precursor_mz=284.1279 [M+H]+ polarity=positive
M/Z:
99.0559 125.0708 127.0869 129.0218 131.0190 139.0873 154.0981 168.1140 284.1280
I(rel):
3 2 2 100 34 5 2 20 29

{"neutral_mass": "283.1200", "formula": "C12H18ClN5O", "fragments": "168.1140 C8H14N3O+, 139.0873 C7H11N2O+, 129.0218 C5H6ClN2+", "groups": "tertiary amine; urea; piperidine; pyrazole; aryl chloride", "smiles": "CN1C(=O)NC2CN(Cc3c(Cl)cnn3C)CCC21", "instrument": "Bruker timsTOF Pro 2", "collision_energy": "20 eV", "ccs": "161.4"}
